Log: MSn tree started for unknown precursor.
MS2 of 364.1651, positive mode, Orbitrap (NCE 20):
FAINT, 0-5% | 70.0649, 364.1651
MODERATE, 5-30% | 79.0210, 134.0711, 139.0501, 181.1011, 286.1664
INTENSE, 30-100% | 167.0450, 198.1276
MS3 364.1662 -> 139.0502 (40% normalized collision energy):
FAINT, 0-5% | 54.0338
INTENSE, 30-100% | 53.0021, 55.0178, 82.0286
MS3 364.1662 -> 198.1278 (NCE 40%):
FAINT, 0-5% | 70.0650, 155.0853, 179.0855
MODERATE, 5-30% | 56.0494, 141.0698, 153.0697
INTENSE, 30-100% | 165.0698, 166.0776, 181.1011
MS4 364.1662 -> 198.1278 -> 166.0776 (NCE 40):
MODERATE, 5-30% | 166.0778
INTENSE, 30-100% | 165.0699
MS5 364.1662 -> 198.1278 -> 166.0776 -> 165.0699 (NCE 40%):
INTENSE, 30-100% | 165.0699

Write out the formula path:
C21H22N3O3+ -(C15H15NO)-> C6H7N2O2+
C21H22N3O3+ -(C7H6N2O3)-> C14H16N+ -(CH6N)-> C13H10+ -(H)-> C13H9+
1. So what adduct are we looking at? [M+H]+
2. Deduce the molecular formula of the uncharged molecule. C21H21N3O3
3. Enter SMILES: Cn1c(=O)ccn(CC(=O)N2CCCC2c2cccc3ccccc23)c1=O
